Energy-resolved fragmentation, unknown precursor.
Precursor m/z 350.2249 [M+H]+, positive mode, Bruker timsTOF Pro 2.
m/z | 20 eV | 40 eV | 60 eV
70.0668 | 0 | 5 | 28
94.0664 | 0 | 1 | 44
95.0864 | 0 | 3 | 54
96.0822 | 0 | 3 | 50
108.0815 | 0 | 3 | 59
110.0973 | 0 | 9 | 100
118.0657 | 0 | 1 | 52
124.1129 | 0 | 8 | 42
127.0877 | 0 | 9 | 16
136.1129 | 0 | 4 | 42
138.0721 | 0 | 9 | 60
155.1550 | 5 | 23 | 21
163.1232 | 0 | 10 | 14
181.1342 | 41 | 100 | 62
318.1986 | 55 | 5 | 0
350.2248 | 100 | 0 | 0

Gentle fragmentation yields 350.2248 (C19H29FN3O2+) as the main ion, while stronger fragmentation makes 110.0973 (C7H12N+) the main ion.
FRAGMENTS: 318.1986 C18H25FN3O+; 163.1232 C10H15N2+; 155.1550 C9H19N2+; 138.0721 C8H9FN+; 127.0877 C6H11N2O+; 124.1129 C8H14N+; 110.0973 C7H12N+; 96.0822 C6H10N+
FORMULA: C19H28FN3O2
SMILES: N(CC(OC)c1ccc(F)cc1)C(=O)N1CCCC2CN(C)CCC21
